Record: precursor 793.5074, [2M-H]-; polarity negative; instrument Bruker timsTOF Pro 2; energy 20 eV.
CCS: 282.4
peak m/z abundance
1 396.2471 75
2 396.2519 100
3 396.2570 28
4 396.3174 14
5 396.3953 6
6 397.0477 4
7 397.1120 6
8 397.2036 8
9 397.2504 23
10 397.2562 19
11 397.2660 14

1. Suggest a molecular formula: C21H31N7O
2. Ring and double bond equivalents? 10
